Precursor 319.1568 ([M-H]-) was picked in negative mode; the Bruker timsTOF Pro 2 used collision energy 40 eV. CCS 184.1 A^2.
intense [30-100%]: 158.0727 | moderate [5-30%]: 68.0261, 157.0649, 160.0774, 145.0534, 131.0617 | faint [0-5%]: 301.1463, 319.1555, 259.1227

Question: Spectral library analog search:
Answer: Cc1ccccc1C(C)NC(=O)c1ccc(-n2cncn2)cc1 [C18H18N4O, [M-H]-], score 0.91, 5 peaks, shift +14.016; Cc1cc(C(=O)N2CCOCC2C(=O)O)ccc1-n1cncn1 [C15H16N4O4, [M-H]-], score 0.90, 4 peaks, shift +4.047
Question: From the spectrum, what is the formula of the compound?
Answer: C19H20N4O
Question: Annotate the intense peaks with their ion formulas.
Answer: 301.1463 C19H17N4-; 160.0774 C10H10NO-; 158.0727 C9H8N3-; 68.0261 C2H2N3-
Question: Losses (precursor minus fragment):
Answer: H2O (water) to 301.1463
Question: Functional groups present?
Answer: amide, benzene ring
Question: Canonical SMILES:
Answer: CCc1cccc(C)c1NC(=O)c1ccc(-n2cncn2)c(C)c1
Question: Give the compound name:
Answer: N-(2-ethyl-6-methylphenyl)-3-methyl-4-(1H-1,2,4-triazol-1-yl)benzamide
